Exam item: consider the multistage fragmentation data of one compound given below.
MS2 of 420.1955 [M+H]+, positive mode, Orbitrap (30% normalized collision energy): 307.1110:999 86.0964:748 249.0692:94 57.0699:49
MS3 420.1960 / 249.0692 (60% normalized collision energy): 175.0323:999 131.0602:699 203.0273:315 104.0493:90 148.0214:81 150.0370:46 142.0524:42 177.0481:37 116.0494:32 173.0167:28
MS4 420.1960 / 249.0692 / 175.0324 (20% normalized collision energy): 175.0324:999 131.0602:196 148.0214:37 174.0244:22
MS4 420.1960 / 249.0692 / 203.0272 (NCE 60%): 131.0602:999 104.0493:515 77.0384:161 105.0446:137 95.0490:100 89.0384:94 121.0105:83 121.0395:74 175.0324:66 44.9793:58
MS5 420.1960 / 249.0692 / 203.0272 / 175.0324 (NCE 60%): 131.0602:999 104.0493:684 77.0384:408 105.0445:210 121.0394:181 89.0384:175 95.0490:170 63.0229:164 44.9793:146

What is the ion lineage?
C21H30N3O4S+, minus C9H17NO2 gives C12H13N2O2S+, minus C3H6O2 gives C9H7N2S+
C21H30N3O4S+, minus C9H17NO2 gives C12H13N2O2S+, minus C2H6O gives C10H7N2OS+, minus CO gives C9H7N2S+
FORMULA	C21H29N3O4S
SMILES	CCOC(=O)c1sc2nc3c(cc2c1NC(=O)CNCC(C)C)COC(C)(C)C3
